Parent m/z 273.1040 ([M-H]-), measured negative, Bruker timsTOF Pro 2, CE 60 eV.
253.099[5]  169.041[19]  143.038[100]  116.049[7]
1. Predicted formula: C15H15FN2O2
2. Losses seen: FH (hydrogen fluoride) to 253.099
3. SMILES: O=C(c1c[nH]c(=O)c2ccccc12)N1CCCC(F)C1
4. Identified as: 4-(3-fluoropiperidine-1-carbonyl)-1,2-dihydroisoquinolin-1-one
